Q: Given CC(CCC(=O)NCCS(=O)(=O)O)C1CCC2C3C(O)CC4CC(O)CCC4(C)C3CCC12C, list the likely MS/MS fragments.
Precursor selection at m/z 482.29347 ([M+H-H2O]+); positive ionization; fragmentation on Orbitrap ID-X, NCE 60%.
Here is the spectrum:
81.06996 (36) | 93.07001 (34) | 95.08569 (38) | 105.07011 (34) | 107.08572 (38) | 119.08587 (37) | 126.02229 (100) | 133.10165 (33)
